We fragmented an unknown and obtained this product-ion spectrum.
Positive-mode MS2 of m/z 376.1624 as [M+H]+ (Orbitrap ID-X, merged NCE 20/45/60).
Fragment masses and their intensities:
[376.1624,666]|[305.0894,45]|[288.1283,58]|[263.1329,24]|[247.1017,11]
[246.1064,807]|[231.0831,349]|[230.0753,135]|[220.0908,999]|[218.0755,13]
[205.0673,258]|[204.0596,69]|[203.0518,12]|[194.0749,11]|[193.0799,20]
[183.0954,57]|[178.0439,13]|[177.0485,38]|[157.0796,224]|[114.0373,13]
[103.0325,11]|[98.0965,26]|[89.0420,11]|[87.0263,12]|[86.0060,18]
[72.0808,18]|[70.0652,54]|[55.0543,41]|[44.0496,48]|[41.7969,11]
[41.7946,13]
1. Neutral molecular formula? C18H25N5S2
2. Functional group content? aniline nitrogen; thioether; piperazine; thiophene; pyrimidine
3. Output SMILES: c12ncnc(N3CCN(C4=NCC(C)(C)S4)CC3)c1cc(C(C)C)s2
4. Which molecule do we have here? MI-3
